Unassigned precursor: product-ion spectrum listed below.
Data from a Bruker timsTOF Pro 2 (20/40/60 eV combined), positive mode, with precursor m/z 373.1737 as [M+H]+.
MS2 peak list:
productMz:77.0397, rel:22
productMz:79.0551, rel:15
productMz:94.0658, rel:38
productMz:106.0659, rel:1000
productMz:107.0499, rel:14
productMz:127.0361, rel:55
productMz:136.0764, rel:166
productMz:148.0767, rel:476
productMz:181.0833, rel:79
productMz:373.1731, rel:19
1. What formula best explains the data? C21H22F2N2O2
2. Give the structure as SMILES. CC(=O)Nc1ccc(CNC(=O)C2(c3cc(F)cc(F)c3)CCCC2)cc1
3. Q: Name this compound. 1-(3,5-difluorophenyl)-N-[(4-acetamidophenyl)methyl]cyclopentane-1-carboxamide
